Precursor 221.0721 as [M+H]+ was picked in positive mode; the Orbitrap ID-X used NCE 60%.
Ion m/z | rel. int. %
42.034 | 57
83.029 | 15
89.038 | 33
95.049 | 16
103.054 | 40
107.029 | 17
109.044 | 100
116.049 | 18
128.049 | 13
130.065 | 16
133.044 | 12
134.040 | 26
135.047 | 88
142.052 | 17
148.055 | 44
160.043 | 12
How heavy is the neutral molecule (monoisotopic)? 220.0648
Q: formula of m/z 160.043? C9H5FN2+
Fragment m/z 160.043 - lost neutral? C2H5O2
Formula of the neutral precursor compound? C11H9FN2O2
Degrees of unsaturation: 8
Contained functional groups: carboxylic acid; benzene ring; pyrazole; aryl fluoride
Candidate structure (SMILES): Cn1cc(-c2ccc(F)c(C(=O)O)c2)cn1
Name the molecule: 2-fluoro-5-(1-methyl-1H-pyrazol-4-yl)benzoic acid
